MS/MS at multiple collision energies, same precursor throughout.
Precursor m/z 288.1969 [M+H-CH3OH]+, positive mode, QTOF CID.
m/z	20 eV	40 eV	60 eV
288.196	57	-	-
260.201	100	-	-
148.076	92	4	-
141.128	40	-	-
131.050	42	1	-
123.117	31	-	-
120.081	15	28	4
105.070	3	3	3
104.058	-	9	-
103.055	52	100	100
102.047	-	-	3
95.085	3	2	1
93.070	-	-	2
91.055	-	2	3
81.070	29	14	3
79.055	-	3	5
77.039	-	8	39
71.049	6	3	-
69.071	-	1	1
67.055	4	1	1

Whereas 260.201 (C17H26NO+) is the most intense fragment under gentle conditions, 103.055 (C8H7+) prevails under harsh ones.
Q: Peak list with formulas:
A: 260.201 C17H26NO+; 148.076 C9H10NO+; 141.128 C9H17O+; 131.050 C9H7O+; 123.117 C9H15+; 120.081 C8H10N+; 103.055 C8H7+; 81.070 C6H9+
Q: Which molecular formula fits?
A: C19H29NO3
Q: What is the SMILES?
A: COC(C)(C(=O)NCC1CCCOC1C(C)C)c1ccccc1
